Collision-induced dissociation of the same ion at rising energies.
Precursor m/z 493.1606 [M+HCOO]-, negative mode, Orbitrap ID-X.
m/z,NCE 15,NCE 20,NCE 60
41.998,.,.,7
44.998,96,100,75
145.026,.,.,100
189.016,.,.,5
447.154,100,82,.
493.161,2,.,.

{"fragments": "447.154 C23H22F3N2O4-; 44.998 CHO2-", "formula": "C23H23F3N2O4", "smiles": "CC1(C(=O)NCc2ccc3c(c2)OCO3)CCN(C(=O)c2ccccc2C(F)(F)F)CC1", "name": "N-[(2H-1,3-BENZODIOXOL-5-YL)METHYL]-4-METHYL-1-[2-(TRIFLUOROMETHYL)BENZOYL]PIPERIDINE-4-CARBOXAMIDE"}
